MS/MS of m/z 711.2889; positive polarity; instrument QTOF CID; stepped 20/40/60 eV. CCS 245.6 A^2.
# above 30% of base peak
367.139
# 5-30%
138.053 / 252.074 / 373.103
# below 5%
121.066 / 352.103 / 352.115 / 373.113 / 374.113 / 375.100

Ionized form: [2M+Na]+
So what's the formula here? C17H20N4O4
Which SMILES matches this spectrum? COc1ccc(Cn2ccc(NC(=O)N3CCC(C(=O)O)C3)n2)cc1
